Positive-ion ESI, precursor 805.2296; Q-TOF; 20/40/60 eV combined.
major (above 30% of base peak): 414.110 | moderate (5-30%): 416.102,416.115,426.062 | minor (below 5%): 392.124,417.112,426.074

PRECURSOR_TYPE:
[2M+Na]+
Formula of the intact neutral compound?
C21H18ClN5O
